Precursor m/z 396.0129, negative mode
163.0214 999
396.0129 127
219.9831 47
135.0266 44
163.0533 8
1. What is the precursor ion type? [M-H]-
2. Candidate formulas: C11H9F2N3O11 (-0.9 ppm), C17H16ClNO4S2 (-1.9 ppm), C12H13F2N3O6S2 (-3.0 ppm), C10H13ClF4N3O5P (-4.0 ppm), C15H15ClF3NO2S2 (+4.3 ppm); 103 CHNOPSFCl formulas within 5 ppm
3. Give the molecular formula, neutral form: C17H16ClNO4S2
4. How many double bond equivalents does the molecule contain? 10
5. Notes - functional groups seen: methoxy; sulfonamide; benzene ring; furan; thiophene; aryl chloride
6. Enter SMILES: COc1ccc(S(=O)(=O)NCC(c2ccco2)c2cccs2)cc1Cl
7. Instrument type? Orbitrap ID-X
8. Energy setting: 20% (normalized)
